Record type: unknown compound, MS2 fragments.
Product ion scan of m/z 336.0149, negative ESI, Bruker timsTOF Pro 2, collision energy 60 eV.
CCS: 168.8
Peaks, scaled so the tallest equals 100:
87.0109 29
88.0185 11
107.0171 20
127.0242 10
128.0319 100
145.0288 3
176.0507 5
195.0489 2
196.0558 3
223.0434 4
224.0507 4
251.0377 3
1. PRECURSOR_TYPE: [M-H]-
2. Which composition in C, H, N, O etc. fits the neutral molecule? C15H9F2NO4S
3. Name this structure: N-(2,6-difluorophenyl)-2-oxo-2H-chromene-6-sulfonamide
4. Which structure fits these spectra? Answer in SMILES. O=c1ccc2cc(S(=O)(=O)Nc3c(F)cccc3F)ccc2o1
